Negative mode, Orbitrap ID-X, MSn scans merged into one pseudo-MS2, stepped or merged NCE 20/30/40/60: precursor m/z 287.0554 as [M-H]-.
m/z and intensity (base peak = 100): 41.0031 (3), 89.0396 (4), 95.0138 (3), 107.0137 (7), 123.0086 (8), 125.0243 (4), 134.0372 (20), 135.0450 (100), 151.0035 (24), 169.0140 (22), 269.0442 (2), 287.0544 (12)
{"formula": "C15H12O6", "smiles": "O=C(C=Cc1ccc(O)c(O)c1)c1ccc(O)c(O)c1O", "name": "Okanin"}
